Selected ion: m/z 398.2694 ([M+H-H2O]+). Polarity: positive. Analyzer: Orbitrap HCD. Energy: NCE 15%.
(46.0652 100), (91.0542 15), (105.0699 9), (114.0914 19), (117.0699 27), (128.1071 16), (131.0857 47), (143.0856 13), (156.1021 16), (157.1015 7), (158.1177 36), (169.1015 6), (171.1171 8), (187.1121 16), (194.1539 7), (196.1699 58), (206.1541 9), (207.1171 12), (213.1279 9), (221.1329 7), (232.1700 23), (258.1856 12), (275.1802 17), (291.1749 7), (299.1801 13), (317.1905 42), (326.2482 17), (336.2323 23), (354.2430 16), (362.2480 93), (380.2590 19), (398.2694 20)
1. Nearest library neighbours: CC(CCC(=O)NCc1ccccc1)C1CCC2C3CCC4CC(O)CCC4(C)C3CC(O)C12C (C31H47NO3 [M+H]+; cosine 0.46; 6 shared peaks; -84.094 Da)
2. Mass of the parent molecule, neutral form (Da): 415.2723
3. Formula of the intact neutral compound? C25H37NO4
4. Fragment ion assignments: 362.2480 C25H32NO+, 196.1699 C12H22NO+, 46.0652 C2H8N+
5. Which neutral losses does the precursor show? H4O2 (two waters) to 362.2480
6. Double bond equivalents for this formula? 8
7. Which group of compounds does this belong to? Fatty Acyls / Eicosanoids
8. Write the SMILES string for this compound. O=C(CCCC=CCC1C(O)CC(O)C1C=CC(O)CCc1ccccc1)NCC
9. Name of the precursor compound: Bimatoprost
